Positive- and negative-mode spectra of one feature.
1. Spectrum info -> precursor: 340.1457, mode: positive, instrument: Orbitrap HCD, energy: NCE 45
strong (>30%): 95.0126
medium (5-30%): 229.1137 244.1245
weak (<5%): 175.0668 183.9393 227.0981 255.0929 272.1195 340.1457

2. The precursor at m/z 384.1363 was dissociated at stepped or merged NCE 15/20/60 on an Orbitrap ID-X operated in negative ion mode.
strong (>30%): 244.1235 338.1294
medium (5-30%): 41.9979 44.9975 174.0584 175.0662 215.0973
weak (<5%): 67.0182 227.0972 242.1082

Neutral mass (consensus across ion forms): 339.1384 from 340.1457 as [M+H]+; 339.1381 from 384.1363 as [M+HCOO]-
formula: C19H18FN3O2
fragments: from the [M+HCOO]- precursor, 338.1294 C19H17FN3O2-, 41.9979 CNO-
name: 3-[3-(4-FLUOROPHENYL)-1H-PYRAZOL-5-YL]-1-(FURAN-3-CARBONYL)PIPERIDINE
smiles: c1(C(=O)N2CCCC(c3cc(-c4ccc(F)cc4)n[nH]3)C2)ccoc1
